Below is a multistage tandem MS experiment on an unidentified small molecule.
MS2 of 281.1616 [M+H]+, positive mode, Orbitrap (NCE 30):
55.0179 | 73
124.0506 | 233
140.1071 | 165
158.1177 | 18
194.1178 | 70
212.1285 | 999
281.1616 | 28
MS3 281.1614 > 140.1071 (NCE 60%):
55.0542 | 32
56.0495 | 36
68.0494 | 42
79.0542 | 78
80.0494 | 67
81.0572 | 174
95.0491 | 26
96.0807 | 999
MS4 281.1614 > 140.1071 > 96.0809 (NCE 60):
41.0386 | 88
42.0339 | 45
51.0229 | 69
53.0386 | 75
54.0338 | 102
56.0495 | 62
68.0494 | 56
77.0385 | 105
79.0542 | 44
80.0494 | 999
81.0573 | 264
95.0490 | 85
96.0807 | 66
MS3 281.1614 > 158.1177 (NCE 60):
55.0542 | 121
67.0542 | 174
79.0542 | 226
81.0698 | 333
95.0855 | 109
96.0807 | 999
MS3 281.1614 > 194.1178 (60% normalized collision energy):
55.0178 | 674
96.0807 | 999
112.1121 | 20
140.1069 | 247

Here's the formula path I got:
C13H21N4O3+ -(C5H7N3O2)-> C8H14NO+ -(C2H4O)-> C6H10N+
C13H21N4O3+ -(C5H5N3O)-> C8H16NO2+
C13H21N4O3+ -(C2H5N3O)-> C11H16NO2+
Question: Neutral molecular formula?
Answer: C13H20N4O3
Question: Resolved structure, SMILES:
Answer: C(CC(=O)O)C1CCCN(C(=O)CCn2cncn2)C1
